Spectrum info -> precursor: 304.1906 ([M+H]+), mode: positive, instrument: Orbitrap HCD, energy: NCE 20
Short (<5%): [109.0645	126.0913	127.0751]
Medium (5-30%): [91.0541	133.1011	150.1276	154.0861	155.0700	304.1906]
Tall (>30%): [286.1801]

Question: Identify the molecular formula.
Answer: C18H25NO3
Question: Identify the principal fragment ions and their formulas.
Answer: 286.1801 C18H24NO2+; 155.0700 C8H11O3+; 154.0861 C8H12NO2+; 150.1276 C10H16N+; 91.0541 C7H7+
Question: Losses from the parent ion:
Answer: H2O (water) to 286.1801
Question: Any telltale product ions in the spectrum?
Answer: 91.0541 = benzyl/tropylium
Question: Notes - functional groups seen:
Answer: carboxylic acid; amide; benzene ring
Question: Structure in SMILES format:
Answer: CC(CCc1ccccc1)NC(=O)C1CCCCC1C(=O)O
